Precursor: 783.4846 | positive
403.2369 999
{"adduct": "[2M+Na]+", "formula": "C24H32N2O2", "precursor_ion": "C48H64N4NaO4+", "instrument": "Bruker timsTOF Pro 2", "collision_energy": "20 eV", "ccs": "280.7"}
